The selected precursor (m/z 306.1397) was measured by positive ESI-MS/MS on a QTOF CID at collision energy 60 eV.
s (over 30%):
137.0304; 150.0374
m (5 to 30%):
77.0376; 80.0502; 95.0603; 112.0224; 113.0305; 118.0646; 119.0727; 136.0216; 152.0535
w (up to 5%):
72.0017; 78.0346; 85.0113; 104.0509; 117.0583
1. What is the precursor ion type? [M+H]+
2. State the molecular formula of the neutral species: C14H19N5OS
3. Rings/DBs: 8
4. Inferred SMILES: N(C(=O)NCc1c[nH]nc1C)C(c1nc(C)cs1)C1CC1
